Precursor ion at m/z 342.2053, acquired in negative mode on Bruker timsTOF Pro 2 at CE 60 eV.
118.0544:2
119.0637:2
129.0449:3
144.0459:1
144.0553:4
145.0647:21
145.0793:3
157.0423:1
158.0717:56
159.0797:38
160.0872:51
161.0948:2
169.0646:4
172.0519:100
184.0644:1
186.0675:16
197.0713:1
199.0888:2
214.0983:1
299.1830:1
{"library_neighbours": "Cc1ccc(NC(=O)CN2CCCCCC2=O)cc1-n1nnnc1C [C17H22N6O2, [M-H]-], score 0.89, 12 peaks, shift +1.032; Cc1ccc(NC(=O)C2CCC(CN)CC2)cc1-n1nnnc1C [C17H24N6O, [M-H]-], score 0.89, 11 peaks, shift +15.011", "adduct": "[M-H]-", "formula": "C17H25N7O", "smiles": "c1c(NC(=O)C(C)N2CCN(C)CC2)ccc(C)c1-n1nnnc1C"}
